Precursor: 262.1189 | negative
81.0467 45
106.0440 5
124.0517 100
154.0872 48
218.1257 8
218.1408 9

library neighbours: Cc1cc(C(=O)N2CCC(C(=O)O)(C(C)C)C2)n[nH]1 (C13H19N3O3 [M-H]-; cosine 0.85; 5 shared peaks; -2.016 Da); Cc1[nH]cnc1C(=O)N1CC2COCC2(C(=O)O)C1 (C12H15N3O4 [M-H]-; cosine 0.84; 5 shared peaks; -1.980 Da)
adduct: [M-H]-
candidate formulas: C8H17F4N3O2 (+1.8 ppm), C11H19F2N3S (-2.3 ppm), C13H17N3O3 (-3.1 ppm), C11H16F3N3O (+6.2 ppm), C11H22NO4P (-9.4 ppm); 11 CHNOPSFCl formulas within 10 ppm
formula: C13H17N3O3
groups: carboxylic acid, amide, pyrrolidine, imidazole
smiles: Cc1nc(C(=O)N2CCC3(C(=O)O)CCCC23)c[nH]1
instrument: Bruker timsTOF Pro 2
collision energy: 40 eV
ccs: 160.5
